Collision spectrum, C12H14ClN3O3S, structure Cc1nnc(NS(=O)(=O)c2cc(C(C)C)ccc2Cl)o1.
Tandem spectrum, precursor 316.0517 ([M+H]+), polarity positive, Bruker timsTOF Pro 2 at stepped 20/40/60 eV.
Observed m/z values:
316.052(100) <C12H15ClN3O3S+>; 115.055(57) <C9H7+>; 117.070(48) <C9H9+>; 125.016(45) <C7H6Cl+>; 181.053(40); 217.009(35) <C9H10ClO2S+>; 91.055(31) <C7H7+>; 153.047(28) <C9H10Cl+>; 103.055(6) <C8H7+>; 89.039(5); 99.000(4); 77.040(3) <C6H5+>; 138.024(2)
Ion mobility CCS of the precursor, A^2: 243.9
